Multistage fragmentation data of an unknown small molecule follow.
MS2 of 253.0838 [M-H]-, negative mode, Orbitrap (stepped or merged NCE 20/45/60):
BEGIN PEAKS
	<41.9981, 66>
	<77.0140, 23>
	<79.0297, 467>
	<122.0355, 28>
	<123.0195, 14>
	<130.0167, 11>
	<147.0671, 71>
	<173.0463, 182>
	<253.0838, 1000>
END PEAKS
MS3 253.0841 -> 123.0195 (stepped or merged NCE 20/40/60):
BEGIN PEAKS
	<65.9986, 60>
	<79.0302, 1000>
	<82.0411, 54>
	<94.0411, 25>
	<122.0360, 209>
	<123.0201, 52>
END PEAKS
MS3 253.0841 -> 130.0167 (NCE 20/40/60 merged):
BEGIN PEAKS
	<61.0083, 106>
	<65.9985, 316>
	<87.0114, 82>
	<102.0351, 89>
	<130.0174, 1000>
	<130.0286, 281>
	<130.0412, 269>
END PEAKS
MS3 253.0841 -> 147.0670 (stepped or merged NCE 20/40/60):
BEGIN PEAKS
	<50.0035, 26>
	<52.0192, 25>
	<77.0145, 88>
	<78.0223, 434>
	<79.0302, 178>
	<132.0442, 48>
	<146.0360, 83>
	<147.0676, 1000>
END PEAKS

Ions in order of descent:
C12H9N6O- -(C5H2N2O)-> C7H7N4-
State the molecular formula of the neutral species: C12H10N6O
Inferred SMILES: Cc1nc2ccc(NC(=O)c3cncnc3)cn2n1
